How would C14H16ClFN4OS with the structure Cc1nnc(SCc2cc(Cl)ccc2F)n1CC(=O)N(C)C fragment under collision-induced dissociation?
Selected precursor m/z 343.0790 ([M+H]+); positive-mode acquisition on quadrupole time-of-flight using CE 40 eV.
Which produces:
No. | m/z | height | Ion
---: | ---: | ---: | ---:
1 | 143.0063 | 1.00 | C7H5ClF+
2 | 167.0935 | 0.09 | C7H11N4O+
3 | 129.0359 | 0.07 | 
4 | 86.0603 | 0.05 | C4H8NO+
5 | 155.0154 | 0.05 | 
6 | 156.0226 | 0.05 | C5H6N3OS+
7 | 107.0298 | 0.03 | C7H4F+
Collision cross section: 173.4
